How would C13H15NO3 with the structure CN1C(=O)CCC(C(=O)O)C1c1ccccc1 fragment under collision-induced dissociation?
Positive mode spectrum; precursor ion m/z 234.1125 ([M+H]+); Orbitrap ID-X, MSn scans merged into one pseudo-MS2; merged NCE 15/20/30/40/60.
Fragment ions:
mz | 58.0285 | 63.0228 | 65.0385 | 89.0385 | 91.0540 | 115.0541 | 117.0696 | 128.0619 | 129.0697 | 143.0490 | 157.0646 | 185.0596 | 188.1068 | 190.1226 | 216.1019 | 234.1124
norm. int. | 0.24 | 0.08 | 0.17 | 0.35 | 0.22 | 0.99 | 0.21 | 0.38 | 0.40 | 0.94 | 0.51 | 1.00 | 0.14 | 0.08 | 0.29 | 1.00
